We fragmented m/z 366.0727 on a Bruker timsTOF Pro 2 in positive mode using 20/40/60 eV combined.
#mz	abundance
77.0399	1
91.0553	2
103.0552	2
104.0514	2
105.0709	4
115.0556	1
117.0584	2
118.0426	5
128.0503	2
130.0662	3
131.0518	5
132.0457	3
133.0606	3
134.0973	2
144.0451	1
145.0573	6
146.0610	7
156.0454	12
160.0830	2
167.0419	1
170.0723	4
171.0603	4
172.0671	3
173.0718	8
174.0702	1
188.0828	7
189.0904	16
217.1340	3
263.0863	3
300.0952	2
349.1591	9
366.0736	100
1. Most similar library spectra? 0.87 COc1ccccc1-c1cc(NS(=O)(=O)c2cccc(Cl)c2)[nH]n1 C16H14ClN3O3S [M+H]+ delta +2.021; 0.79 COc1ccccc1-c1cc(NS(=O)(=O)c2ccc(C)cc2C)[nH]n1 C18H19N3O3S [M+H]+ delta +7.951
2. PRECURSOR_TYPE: [M+H]+
3. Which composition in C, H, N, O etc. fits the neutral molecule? C16H13F2N3O3S
4. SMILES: COc1ccccc1-c1cc(NS(=O)(=O)c2cc(F)cc(F)c2)[nH]n1
